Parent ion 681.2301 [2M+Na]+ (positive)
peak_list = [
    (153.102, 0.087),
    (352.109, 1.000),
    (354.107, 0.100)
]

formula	C17H19N3O2S
fragments	352.109 C17H19N3NaO2S+
smiles	CC(c1cccc(S(N)(=O)=O)c1)N(C)Cc1ccccc1C#N
name	3-(1-{[(2-cyanophenyl)methyl](methyl)amino}ethyl)benzene-1-sulfonamide
instrument	Bruker timsTOF Pro 2
collision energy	20/40/60 eV combined
ccs	255.4
